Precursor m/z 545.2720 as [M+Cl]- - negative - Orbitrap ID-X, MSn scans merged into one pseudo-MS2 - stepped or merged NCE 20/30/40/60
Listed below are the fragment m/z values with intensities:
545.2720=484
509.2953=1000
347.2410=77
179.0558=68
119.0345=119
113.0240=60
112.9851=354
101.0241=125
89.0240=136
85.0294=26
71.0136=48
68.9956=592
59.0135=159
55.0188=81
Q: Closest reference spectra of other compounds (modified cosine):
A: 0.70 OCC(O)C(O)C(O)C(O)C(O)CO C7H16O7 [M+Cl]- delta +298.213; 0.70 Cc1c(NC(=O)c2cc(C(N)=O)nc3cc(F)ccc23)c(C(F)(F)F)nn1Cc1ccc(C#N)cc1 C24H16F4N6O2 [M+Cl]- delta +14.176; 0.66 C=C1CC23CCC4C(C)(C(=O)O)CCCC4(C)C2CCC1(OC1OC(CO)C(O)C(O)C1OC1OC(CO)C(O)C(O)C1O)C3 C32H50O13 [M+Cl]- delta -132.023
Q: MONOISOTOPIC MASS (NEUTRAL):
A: 510.3040
Q: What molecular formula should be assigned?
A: C24H46O11
Q: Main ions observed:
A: 509.2953 C24H45O11-; 179.0558 C6H11O6-; 119.0345 C4H7O4-; 113.0240 C5H5O3-; 101.0241 C4H5O3-; 89.0240 C3H5O3-; 59.0135 C2H3O2-; 55.0188 C3H3O-
Q: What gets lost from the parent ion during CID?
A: ClH (hydrogen chloride) to 509.2953
Q: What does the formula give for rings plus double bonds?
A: 2
Q: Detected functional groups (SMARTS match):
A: alcohol, glycoside, long alkyl chain
Q: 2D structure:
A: CCCCCCCCCCCCOC1OC(CO)C(OC2OC(CO)C(O)C(O)C2O)C(O)C1O
